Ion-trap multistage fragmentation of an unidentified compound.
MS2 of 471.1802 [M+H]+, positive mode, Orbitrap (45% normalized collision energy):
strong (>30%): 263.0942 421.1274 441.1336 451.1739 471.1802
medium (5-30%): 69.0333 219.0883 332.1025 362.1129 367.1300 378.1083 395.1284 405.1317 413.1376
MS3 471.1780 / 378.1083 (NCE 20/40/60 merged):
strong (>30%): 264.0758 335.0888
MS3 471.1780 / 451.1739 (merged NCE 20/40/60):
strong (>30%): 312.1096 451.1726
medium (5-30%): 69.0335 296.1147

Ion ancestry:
C22H24FN6O5+, minus FH gives C22H23N6O5+
Formula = C22H23FN6O5
Smiles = COc1cc(Nc2ncc(F)c(Nc3ccc4c(n3)NC(=O)C(C)(C)O4)n2)cc(OC)c1OC
